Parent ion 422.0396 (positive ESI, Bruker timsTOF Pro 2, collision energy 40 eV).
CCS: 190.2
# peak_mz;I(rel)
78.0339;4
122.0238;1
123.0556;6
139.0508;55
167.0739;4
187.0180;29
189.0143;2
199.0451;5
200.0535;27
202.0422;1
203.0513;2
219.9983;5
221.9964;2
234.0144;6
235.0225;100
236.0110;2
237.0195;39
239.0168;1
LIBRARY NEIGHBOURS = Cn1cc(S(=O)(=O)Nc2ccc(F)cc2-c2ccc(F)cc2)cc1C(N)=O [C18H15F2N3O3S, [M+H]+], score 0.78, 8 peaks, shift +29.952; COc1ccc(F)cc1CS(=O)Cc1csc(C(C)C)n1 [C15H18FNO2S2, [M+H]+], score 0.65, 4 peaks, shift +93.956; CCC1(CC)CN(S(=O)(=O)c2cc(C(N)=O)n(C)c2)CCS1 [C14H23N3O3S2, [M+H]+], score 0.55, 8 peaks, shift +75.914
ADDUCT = [M+H]+
NEUTRAL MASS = 421.0322
CANDIDATE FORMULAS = C18H16ClN3O3S2 (+0.4 ppm), C9H9F6N9S2 (-0.8 ppm), C16H12N3O9P (+2.9 ppm), C18H10F3N3O4S (-5.0 ppm), C16H4F5N7O2 (-5.6 ppm); 277 CHNOPSFCl formulas within 10 ppm
FORMULA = C18H16ClN3O3S2
FRAGMENTS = 234.0144 C12H9ClNS+, 200.0535 C12H10NS+, 123.0556 C6H7N2O+, 78.0339 C5H4N+
SMILES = Cn1cc(S(=O)(=O)Nc2ccccc2Sc2ccc(Cl)cc2)cc1C(N)=O
